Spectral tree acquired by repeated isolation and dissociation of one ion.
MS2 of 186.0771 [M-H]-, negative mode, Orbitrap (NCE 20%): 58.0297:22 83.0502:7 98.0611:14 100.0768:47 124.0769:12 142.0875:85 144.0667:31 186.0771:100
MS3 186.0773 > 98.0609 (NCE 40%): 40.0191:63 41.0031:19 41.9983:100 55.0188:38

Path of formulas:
C8H12NO4- -(C3H4O3)-> C5H8NO-
Formula	C8H13NO4
Class	Keto acids and derivatives / Medium-chain keto acids and derivatives
Smiles	CC(=O)NC(C)C(=O)CCC(=O)O
Name	Alaremycin 2
